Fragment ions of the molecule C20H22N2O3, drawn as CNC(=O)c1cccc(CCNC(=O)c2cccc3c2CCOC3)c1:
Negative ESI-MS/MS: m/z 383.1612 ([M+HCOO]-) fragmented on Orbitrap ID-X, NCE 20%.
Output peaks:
44.9977; 100 | 146.0605; 2 | 160.0762; 4 | 176.0712; 6 | 319.1451; 2 | 337.1559; 60
